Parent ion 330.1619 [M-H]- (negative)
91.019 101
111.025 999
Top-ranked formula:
C18H22FN3O2
Structure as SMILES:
CC(C)n1ccc(C(=O)N2CC(c3ccccc3)C(F)(CO)C2)n1
What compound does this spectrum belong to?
{3-fluoro-4-phenyl-1-[1-(propan-2-yl)-1H-pyrazole-3-carbonyl]pyrrolidin-3-yl}methanol
Instrument:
Bruker timsTOF Pro 2
Collision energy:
60 eV
Collision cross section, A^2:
183.6
